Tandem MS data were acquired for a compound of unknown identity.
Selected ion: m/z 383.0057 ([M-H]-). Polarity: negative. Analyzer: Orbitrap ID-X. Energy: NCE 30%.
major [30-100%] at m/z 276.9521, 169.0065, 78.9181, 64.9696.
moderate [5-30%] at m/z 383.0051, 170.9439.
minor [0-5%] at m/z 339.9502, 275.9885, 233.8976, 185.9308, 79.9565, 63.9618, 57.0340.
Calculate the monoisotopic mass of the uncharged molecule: 384.0143. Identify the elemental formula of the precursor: C15H16BrN2O3S-. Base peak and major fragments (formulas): 233.8976 C6H3BrO3S-, 170.9439 C6H4BrO-, 169.0065 C6H5N2O2S-, 78.9181 Br-, 64.9696 HO2S-, 57.0340 C3H5O-. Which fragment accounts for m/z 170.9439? C6H4BrO-. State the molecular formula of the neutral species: C15H17BrN2O3S. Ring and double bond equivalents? 8. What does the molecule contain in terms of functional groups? sulfonamide; benzene ring; pyridine; aryl bromide. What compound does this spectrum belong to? 4-bromo-3-propoxy-N-(4-pyridinylmethyl)benzenesulfonamide. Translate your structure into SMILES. CCCOc1cc(S(=O)(=O)NCc2ccncc2)ccc1Br.
